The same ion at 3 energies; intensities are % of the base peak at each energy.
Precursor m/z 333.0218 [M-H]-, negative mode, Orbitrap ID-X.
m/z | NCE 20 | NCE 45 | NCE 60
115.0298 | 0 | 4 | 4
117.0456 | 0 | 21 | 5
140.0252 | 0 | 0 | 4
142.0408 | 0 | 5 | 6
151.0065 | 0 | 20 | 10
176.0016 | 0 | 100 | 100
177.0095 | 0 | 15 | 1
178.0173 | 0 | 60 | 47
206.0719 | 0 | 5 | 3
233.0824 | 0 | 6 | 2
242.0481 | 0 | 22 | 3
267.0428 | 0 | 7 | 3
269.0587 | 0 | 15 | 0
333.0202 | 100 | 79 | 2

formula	C14H11ClN4O2S
smiles	Nc1ccc(S(=O)(=O)Nc2cnc3c(Cl)cccc3n2)cc1
name	Chlorsulfaquinoxaline
